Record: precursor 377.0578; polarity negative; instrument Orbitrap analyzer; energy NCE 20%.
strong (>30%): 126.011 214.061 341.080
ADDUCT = [M+Cl]-
FORMULA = C17H15ClN4O2
SMILES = c1ccc(Cl)c(NC(=O)NCc2nn(C)c(=O)c3ccccc23)c1
